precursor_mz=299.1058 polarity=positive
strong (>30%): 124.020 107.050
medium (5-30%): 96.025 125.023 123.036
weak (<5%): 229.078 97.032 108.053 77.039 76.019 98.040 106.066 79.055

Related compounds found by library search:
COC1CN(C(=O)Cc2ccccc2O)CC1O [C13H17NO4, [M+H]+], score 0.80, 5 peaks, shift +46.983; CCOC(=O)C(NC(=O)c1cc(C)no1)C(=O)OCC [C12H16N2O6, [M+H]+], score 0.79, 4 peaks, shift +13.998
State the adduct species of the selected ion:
[M+H]+
Molecular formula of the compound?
C14H11FN6O
Name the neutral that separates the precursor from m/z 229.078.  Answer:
CH2N4
Contained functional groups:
amide, benzene ring, pyridine, aryl fluoride
Any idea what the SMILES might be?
O=C(Nc1ccc(Cc2nnn[nH]2)cc1)c1ccncc1F
Instrument:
Bruker timsTOF Pro 2
Energy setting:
40 eV
CCS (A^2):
161.8
